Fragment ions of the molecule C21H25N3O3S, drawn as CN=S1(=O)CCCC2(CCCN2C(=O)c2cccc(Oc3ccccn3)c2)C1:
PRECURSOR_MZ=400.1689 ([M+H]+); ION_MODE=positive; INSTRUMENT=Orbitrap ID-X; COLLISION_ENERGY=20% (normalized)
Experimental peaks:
80.0493:24
154.0683:40
185.0834:260
198.0547:201
227.1308:48
279.1128:109
305.1647:66
321.1593:999
322.1678:27
351.1153:25
353.1312:21
369.1253:38
370.1351:20
400.1681:642
